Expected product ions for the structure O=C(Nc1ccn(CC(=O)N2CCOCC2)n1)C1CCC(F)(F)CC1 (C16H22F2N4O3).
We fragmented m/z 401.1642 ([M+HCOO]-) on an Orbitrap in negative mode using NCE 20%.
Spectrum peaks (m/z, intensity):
m/z, rel. int., label
355.159, 100, C16H21F2N4O3-
335.152, 4, C16H20FN4O3-
44.998, 8, 
